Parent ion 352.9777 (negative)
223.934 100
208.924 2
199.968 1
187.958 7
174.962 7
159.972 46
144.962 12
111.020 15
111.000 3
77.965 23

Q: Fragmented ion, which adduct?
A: [M-H]-
Q: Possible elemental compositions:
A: C11H12Cl2N2O5S (+1.6 ppm), C17H4ClF5O (-6.0 ppm), C12H10ClF2O6P (-6.2 ppm), C15H12Cl2N2S2 (+8.7 ppm); 143 CHNOPSFCl formulas within 10 ppm
Q: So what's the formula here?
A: C11H12Cl2N2O5S
Q: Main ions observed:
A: 223.934 C6H4Cl2NO2S-, 111.020 C4H3N2O2-, 77.965 NO2S-
Q: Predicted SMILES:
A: C(=O)(CNC(=O)CNS(=O)(=O)c1cccc(Cl)c1Cl)OC
Q: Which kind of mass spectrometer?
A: Bruker timsTOF Pro 2
Q: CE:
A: 40 eV
Q: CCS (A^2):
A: 181.3
